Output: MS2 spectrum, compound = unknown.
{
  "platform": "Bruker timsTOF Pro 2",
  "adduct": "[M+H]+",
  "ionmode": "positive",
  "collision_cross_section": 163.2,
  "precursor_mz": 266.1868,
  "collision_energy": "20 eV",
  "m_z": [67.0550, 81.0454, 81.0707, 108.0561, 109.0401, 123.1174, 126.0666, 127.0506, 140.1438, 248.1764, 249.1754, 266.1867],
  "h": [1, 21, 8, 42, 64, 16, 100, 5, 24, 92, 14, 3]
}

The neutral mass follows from [M+H]+ as 266.1868 - 1.0073 = 265.1795 Da.
7 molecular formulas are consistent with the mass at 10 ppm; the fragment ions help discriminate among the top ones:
C14H23N3O2 +1.9 ppm, 96%
C11H24FN3O3 -2.4 ppm, 30%
C12H28NO3P -4.4 ppm, 6%
C9H24ClN7 +5.1 ppm, 24%
C7H20FN9O +7.7 ppm, 26%
C14H23N3O2 was retained as the molecular formula: +1.9 ppm, RDBE 5, best fragment agreement.
The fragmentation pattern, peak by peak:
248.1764 C14H22N3O+, loss of water (H2O)
140.1438 C9H18N+, loss of C5H6N2O2
126.0666 C5H8N3O+, loss of C9H16O
123.1174 C9H15+, loss of C5H9N3O2
109.0401 C5H5N2O+, loss of C9H19NO
108.0561 C5H6N3+, loss of C9H18O2
81.0707 C6H9+, loss of C8H15N3O2
81.0454 C4H5N2+, loss of C10H19NO2
Here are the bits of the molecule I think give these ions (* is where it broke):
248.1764 *CC(C)(NC(=O)Cc1ccn[nH]1)C1CCCCC1
140.1438 *CC(C)(N*)C1CCCCC1
126.0666 *NC(=O)Cc1ccn[nH]1
123.1174 *CC(*)(C)C1CCCCC1
Identity: N-(2-cyclohexyl-1-hydroxypropan-2-yl)-2-(1H-pyrazol-5-yl)acetamide, C14H23N3O2, structure CC(CO)(NC(=O)Cc1ccn[nH]1)C1CCCCC1.
Stereochemistry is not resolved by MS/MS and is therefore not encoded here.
